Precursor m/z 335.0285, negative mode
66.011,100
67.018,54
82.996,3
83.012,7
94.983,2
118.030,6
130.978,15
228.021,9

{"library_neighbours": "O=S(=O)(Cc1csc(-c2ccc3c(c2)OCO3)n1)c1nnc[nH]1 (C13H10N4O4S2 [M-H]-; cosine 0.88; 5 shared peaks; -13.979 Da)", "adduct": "[M-H]-", "formula": "C13H12N4O3S2", "fragments": "66.011 C2N3-", "groups": "sulfone; methoxy; benzene ring; thiazole", "smiles": "COc1cccc(-c2nc(CS(=O)(=O)c3nnc[nH]3)cs2)c1", "instrument": "Bruker timsTOF Pro 2", "collision_energy": "60 eV", "ccs": "177.1"}
